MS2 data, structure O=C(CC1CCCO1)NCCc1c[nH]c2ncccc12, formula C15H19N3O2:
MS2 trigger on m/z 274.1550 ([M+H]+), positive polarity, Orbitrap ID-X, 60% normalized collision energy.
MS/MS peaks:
**large (above 30% of base peak)** 145.0759 [C9H9N2+]
**medium (5-30%)** 71.0488 [C4H7O+]	132.0681 [C8H8N2+]	131.0602 [C8H7N2+]	104.0492	162.1026 [C9H12N3+]
**small (below 5%)** 118.0649	133.0759 [C8H9N2+]	122.0599 [C7H8NO+]	144.0681 [C9H8N2+]
